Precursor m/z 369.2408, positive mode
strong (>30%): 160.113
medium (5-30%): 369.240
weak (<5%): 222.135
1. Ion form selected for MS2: [M+H]+
2. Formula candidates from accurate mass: C17H29FN6O2 (-0.2 ppm), C20H28N6O (+2.9 ppm), C20H36N2S2 (+4.2 ppm), C13H33N6O4P (+9.3 ppm); 34 CHNOPSFCl formulas within 10 ppm
3. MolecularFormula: C20H28N6O
4. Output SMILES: CN(Cc1ccccc1N1CCCC1)C(=O)c1cn(C2CCNCC2)nn1
5. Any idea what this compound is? N-methyl-1-(piperidin-4-yl)-N-{[2-(pyrrolidin-1-yl)phenyl]methyl}-1H-1,2,3-triazole-4-carboxamide
6. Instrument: Bruker timsTOF Pro 2
7. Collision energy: 20 eV
8. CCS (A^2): 194.9
